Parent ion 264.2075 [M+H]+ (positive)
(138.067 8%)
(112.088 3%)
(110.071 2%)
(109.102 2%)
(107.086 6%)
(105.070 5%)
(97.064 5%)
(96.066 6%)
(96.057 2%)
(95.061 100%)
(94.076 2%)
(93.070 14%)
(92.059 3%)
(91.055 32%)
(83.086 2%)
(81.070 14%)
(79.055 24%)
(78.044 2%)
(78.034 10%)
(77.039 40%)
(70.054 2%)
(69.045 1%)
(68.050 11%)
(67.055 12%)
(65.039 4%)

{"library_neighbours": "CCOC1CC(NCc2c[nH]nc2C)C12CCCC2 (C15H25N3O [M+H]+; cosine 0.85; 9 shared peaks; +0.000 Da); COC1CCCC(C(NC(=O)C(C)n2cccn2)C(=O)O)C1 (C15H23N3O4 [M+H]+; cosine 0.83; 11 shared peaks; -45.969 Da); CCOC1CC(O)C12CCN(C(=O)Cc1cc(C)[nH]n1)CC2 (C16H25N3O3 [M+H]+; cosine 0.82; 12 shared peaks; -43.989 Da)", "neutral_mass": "263.1998", "formula": "C15H25N3O", "fragments": "95.061 C5H7N2+; 91.055 C7H7+; 77.039 C6H5+", "smiles": "Cc1n[nH]c(C)c1NC(=O)CCCC1CCCCC1", "instrument": "Bruker timsTOF Pro 2", "collision_energy": "60 eV", "ccs": "180.2"}
